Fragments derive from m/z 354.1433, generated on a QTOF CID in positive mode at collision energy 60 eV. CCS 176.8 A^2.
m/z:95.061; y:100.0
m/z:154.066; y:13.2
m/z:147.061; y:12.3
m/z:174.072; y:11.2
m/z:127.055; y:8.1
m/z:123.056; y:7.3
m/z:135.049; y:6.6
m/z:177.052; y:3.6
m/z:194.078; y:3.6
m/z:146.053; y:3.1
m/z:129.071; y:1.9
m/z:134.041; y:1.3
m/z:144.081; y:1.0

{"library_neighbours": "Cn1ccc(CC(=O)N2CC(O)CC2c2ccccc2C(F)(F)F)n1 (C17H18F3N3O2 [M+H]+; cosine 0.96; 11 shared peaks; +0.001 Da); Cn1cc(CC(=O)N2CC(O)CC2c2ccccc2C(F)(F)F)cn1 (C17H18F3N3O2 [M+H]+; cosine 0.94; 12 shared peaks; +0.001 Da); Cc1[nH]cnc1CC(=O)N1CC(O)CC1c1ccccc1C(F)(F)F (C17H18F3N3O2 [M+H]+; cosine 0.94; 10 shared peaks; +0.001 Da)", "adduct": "[M+H]+", "candidate_formulas": "C17H18F3N3O2 (+2.6 ppm), C15H29ClNO2PS (+4.3 ppm), C14H25ClFN3O2S (+5.7 ppm); 66 CHNOPSFCl formulas within 10 ppm", "formula": "C17H18F3N3O2", "smiles": "Cc1cc(CC(=O)N2CC(O)CC2c2ccccc2C(F)(F)F)n[nH]1"}
